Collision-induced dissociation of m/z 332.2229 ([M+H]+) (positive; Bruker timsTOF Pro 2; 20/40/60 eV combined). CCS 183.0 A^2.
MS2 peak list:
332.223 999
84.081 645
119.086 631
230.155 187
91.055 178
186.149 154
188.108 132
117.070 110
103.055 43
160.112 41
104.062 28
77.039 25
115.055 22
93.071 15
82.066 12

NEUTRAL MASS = 331.2147
FRAGMENTS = 230.155 C15H20NO+, 119.086 C9H11+, 84.081 C5H10N+
DIAGNOSTIC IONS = 91.055 = benzyl/tropylium; 84.081 = tetrahydropyridinium (piperidine type); 77.039 = phenyl
FORMULA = C20H29NO3
GROUPS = amide; benzene ring; piperidine
SMILES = CCc1ccccc1CC(=O)N1CCC(OCC2CCOC2)CC1
NAME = 2-(2-ethylphenyl)-1-{4-[(oxolan-3-yl)methoxy]piperidin-1-yl}ethan-1-one
